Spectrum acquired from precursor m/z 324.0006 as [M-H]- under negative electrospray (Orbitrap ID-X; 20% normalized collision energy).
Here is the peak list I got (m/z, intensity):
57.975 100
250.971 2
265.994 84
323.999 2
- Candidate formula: C13H11NO5S2
- Give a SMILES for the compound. COc1cc(C=C2SC(=S)NC2=O)ccc1OCC(=O)O
- Library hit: IMR-1A
